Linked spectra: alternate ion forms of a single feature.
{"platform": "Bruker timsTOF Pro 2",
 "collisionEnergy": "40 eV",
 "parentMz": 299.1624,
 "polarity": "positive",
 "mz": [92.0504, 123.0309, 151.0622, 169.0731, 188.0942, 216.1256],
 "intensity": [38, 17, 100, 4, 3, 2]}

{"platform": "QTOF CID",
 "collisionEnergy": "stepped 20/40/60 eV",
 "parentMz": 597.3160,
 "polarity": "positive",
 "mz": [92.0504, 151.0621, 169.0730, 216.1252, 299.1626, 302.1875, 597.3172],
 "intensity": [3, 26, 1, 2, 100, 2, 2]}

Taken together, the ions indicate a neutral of 298.1551 from 299.1624 as [M+H]+; 298.1544 from 597.3160 as [2M+H]+.
Identify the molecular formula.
C15H18N6O
Peak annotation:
from the [2M+H]+ precursor, 299.1626 C15H19N6O+; 151.0621 C6H7N4O+; 92.0504 C6H6N+
Identify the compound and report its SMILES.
O=C(c1nc2n(n1)CCCN2)N(Cc1cccnc1)C1CC1
